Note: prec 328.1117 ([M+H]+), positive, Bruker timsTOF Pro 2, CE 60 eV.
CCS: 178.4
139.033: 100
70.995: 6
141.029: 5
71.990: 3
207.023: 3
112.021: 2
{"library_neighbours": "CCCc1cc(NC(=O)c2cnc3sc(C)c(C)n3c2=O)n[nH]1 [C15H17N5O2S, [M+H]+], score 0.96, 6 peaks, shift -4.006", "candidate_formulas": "C17H17N3O2S (+0.8 ppm), C11H22ClN3O4S (+7.5 ppm), C15H16F3N3S (+8.3 ppm), C13H13N9S (+9.1 ppm), C14H18ClF4NO (+9.5 ppm); 56 CHNOPSFCl formulas within 10 ppm", "formula": "C17H17N3O2S", "fragments": "139.033 C6H7N2S+", "groups": "amide, benzene ring, thiazole, pyrimidine", "smiles": "n1cc(C(=O)Nc2cc(C)cc(C)c2)c(=O)n2c(C)c(C)sc12"}
